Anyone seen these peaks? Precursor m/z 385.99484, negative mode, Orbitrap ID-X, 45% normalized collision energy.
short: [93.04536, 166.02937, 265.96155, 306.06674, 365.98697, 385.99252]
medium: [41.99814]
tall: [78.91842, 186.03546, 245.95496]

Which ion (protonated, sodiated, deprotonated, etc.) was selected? [M-H]-. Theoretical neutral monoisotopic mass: 387.0019. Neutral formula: C17H11BrFN3O2. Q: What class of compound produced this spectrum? Carbonyl compounds. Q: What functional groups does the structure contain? amide; ketone; benzene ring; pyridine; aryl fluoride; aryl bromide. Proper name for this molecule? ERK5-IN-2. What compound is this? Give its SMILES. O=C(Nc1cccnc1)c1cc(C(=O)c2c(F)cccc2Br)c[nH]1.
